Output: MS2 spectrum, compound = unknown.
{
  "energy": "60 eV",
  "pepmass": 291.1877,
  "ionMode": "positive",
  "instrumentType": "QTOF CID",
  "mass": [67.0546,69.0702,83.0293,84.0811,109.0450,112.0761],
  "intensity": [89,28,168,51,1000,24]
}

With [M+H]+ as the ion type, we get M = 291.1877 - 1.0073 = 290.1804.
Of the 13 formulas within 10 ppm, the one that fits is C17H23FN2O (+3.4 ppm, RDBE 7).
Assign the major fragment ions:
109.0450 C7H6F+, loss of C10H18N2O; fluorobenzyl
84.0811 C5H10N+, loss of C12H14FNO
67.0546 C5H7+, loss of C12H17FN2O
Portions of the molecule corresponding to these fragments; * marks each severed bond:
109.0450 *Cc1ccc(F)cc1
84.0811 *C1CCC(N)C1
67.0546 *C1CCC(*)C1
Spectrum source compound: NC1CCC(C(=O)N(Cc2ccc(F)cc2)CC2CC2)C1, C17H23FN2O.
